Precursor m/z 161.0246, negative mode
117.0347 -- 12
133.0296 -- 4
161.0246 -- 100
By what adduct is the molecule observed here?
[M-H]-
Formulas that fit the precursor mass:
C9H6O3 (+1.1 ppm), C7H8F2S (+2.5 ppm)
From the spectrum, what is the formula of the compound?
C9H6O3
Structure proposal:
O=c1ccc2cc(O)ccc2o1
What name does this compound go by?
6-Hydroxycoumarin
MS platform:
Orbitrap ID-X
CE:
NCE 20
